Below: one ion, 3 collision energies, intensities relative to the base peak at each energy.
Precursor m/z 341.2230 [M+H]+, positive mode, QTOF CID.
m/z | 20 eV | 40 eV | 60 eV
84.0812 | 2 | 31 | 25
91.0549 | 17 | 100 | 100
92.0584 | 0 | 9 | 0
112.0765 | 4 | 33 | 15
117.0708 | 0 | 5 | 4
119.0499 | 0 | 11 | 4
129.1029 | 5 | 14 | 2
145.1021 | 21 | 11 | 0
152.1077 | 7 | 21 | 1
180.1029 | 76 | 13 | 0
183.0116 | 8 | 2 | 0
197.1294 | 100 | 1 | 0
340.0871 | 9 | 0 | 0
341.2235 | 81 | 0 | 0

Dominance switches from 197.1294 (C10H17N2O2+) to 91.0549 (C7H7+) across the collision energy range.
- What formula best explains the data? C21H28N2O2
- SMILES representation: O=C(NC(Cc1ccccc1)C1CC1)C1CCCN(C(=O)C2CC2)C1
